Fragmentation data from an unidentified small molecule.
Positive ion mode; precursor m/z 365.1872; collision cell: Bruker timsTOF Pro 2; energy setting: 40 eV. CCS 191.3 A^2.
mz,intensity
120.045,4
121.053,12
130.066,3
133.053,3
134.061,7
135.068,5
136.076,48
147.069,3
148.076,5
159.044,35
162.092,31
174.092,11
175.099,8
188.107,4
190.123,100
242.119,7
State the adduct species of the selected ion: [M+H]+
Which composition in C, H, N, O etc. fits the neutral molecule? C22H24N2O3
Proposed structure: C1CC(NC(=O)c2oc3ccccc3c2C)CCN1c1ccccc1OC
